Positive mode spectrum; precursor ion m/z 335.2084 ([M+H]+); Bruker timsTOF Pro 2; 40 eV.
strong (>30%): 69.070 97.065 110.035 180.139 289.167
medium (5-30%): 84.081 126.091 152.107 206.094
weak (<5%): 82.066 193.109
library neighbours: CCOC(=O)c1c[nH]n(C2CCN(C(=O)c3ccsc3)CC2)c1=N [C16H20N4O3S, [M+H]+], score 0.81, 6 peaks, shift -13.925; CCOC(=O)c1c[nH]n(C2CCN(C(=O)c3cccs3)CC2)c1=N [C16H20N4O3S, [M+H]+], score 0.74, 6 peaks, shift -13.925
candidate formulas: C10H26N10OS (-0.2 ppm), C14H27FN4O4 (-1.5 ppm), C17H26N4O3 (+1.9 ppm), C15H31N2O4P (-3.1 ppm); 21 CHNOPSFCl formulas within 10 ppm
formula: C17H26N4O3
fragments: 289.167 C15H21N4O2+; 180.139 C11H18NO+; 110.035 C4H4N3O+; 97.065 C6H9O+; 69.070 C5H9+
neutral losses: C2H6O (ethanol) to 289.167
diagnostic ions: 84.081 = tetrahydropyridinium (piperidine type)
smiles: CCOC(=O)c1ncn(C2CCN(C(=O)C3(C)CCC3)CC2)c1N
